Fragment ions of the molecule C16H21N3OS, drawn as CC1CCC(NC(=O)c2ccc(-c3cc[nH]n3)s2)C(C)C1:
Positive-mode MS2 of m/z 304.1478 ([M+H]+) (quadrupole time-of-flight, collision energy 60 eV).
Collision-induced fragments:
strong (>30%): 80.0495 [C5H6N+] 97.0108 105.0450 121.0111 122.0073 [C6H4NS+] 124.0222 [C6H6NS+] 149.0167 [C7H5N2S+] 151.0331 [C7H7N2S+] 177.0122 [C8H5N2OS+]
medium (5-30%): 77.0386 110.0062 [C5H4NS+] 118.0532
CCS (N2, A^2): 176.1
